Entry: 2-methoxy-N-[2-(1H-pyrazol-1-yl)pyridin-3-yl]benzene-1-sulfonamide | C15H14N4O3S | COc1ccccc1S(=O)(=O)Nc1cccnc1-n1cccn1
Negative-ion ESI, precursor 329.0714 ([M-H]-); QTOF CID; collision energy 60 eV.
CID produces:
93.0359[0.17] C6H5O-;108.0217[0.11];132.0563[0.10];156.0343[0.08];157.0519[1.00] C8H5N4-;182.0475[0.09];198.0661[0.09];313.0404[0.15] C14H9N4O3S-
